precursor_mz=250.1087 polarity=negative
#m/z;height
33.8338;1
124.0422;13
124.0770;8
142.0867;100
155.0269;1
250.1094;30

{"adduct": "[M-H]-", "neutral_mass": "251.1158", "candidate_formulas": "C13H17NO4 (+0.9 ppm), C10H18FNO5 (-3.7 ppm), C14H13N5 (-4.5 ppm), C7H18N5O3P (+5.0 ppm), C11H14FN5O (-9.0 ppm); 9 CHNOPSFCl formulas within 10 ppm", "formula": "C13H17NO4", "groups": "carboxylic acid; amide; piperidine; furan", "smiles": "O=C(O)CC1CCN(C(=O)Cc2ccoc2)CC1", "instrument": "Bruker timsTOF Pro 2", "collision_energy": "20/40/60 eV combined", "ccs": "185.6"}
